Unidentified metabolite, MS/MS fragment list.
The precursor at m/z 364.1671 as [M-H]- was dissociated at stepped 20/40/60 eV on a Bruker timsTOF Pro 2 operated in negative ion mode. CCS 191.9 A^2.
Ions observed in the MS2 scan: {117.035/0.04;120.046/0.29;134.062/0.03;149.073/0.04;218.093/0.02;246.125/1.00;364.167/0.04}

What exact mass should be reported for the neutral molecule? 365.1739
Parent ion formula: C21H22N3O3-
Write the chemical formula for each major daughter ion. 246.125 C13H16N3O2-, 149.073 C8H9N2O-, 120.046 C7H6NO-, 117.035 C8H5O-
State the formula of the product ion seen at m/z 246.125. C13H16N3O2-
What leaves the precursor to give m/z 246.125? C8H6O
Which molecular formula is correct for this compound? C21H23N3O3
In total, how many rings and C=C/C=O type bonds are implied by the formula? 12
Present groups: amide, benzene ring, pyrrolidine
SMILES: NC(=O)c1ccc(CNC(=O)C2CCCN2C(=O)Cc2ccccc2)cc1
